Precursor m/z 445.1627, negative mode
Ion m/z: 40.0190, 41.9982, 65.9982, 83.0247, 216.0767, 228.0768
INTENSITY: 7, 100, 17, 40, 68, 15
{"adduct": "[M-H]-", "formula": "C23H22N6O4", "rdbe": "16", "smiles": "Nc1c(Cc2c(N)n(Cc3ccccc3)c(=O)[nH]c2=O)c(=O)[nH]c(=O)n1Cc1ccccc1", "instrument": "Orbitrap ID-X, MSn scans merged into one pseudo-MS2", "collision_energy": "NCE 15/20/40/60 merged"}
